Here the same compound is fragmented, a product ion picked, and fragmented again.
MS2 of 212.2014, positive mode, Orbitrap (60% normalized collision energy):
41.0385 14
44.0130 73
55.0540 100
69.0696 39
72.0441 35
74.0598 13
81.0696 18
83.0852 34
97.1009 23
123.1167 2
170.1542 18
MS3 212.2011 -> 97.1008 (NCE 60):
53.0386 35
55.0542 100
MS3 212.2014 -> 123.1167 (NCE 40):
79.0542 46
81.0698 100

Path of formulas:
C13H26NO+ -(C6H13NO)-> C7H13+
C13H26NO+ -(C4H11NO)-> C9H15+
Question: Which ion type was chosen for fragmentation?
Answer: [M+H]+
Question: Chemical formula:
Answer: C13H25NO
Question: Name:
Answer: Ethyl menthane carboxamide
Question: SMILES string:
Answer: CCNC(=O)C1CC(C)CCC1C(C)C
